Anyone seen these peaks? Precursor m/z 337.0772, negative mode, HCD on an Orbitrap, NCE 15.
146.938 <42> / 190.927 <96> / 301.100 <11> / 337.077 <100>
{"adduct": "[M+Cl]-", "candidate_formulas": "C9H21ClFN4O2P (+1.1 ppm), C15H20ClFO3 (-2.3 ppm), C7H17F2N6O3P (+3.4 ppm), C16H18N2O2S (-3.6 ppm), C9H23N2O5PS (+4.2 ppm); 24 CHNOPSFCl formulas within 5 ppm", "formula": "C16H18N2O2S", "fragments": "301.100 C16H17N2O2S-", "smiles": "c1ccc(C(=O)NCCCNC(=O)Cc2ccccc2)s1"}
